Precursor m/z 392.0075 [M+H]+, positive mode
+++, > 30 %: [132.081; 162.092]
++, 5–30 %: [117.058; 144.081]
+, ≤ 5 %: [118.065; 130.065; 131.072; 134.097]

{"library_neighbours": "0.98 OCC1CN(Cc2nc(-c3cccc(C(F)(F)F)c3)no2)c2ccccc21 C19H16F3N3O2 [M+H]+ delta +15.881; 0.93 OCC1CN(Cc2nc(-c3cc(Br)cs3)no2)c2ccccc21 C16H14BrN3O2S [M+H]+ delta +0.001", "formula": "C16H14BrN3O2S", "fragments": "162.092 C10H12NO+, 144.081 C10H10N+, 132.081 C9H10N+, 118.065 C8H8N+, 117.058 C8H7N+", "groups": "alcohol, aniline nitrogen, benzene ring, thiophene, aryl bromide", "smiles": "n1nc(-c2ccc(Br)s2)oc1CN1CC(CO)c2ccccc21", "name": "(1-{[5-(5-bromothiophen-2-yl)-1,3,4-oxadiazol-2-yl]methyl}-2,3-dihydro-1H-indol-3-yl)methanol", "instrument": "Bruker timsTOF Pro 2", "collision_energy": "40 eV", "ccs": "184.5"}
